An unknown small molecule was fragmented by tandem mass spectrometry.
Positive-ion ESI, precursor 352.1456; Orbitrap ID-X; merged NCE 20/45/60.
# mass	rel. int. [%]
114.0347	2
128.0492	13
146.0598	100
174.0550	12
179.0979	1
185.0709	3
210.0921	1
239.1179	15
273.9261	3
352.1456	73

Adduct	[M+H]+
Neutral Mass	351.1383
Fragments	239.1179 C15H15N2O+, 146.0598 C9H8NO+, 128.0492 C9H6N+
Formula	C20H18FN3O2
Rdbe	13
Smiles	c12ccccc1nc(C(=O)N1CCC(COc3ccc(F)cn3)C1)cc2
